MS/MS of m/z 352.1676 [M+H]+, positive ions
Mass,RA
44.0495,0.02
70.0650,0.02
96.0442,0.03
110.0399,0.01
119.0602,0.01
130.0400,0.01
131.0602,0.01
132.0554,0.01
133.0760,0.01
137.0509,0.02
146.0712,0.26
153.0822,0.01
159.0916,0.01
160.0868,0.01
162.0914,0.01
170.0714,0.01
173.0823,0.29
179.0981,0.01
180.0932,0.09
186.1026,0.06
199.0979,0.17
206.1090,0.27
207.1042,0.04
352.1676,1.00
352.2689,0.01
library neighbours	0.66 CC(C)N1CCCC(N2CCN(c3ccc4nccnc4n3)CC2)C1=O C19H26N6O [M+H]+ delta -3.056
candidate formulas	C18H18FN7 (-1.3 ppm), C20H21F4N (-2.0 ppm), C14H26ClF4NO2 (+4.3 ppm); 26 CHNOPSFCl formulas within 5 ppm
formula	C18H18FN7
smiles	Fc1c(C2CC2)ncnc1N1CCN(c2ncnc3cnccc23)CC1
instrument	Orbitrap ID-X
collision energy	stepped or merged NCE 15/20/45/60
